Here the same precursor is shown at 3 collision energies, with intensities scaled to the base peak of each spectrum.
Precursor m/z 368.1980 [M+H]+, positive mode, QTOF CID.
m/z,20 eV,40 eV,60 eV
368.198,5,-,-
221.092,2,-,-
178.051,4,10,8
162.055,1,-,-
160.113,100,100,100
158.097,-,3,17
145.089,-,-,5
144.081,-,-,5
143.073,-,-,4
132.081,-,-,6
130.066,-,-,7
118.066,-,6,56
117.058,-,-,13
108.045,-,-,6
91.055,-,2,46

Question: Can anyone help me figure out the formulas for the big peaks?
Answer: 160.113 C11H14N+; 158.097 C11H12N+; 118.066 C8H8N+; 117.058 C8H7N+; 91.055 C7H7+
Question: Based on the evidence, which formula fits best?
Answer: C21H25N3O3
Question: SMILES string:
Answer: CC(=O)Nc1ccc(O)c(C(=O)N(C)Cc2ccccc2N2CCCC2)c1
Question: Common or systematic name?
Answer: 5-acetamido-2-hydroxy-N-methyl-N-{[2-(pyrrolidin-1-yl)phenyl]methyl}benzamide
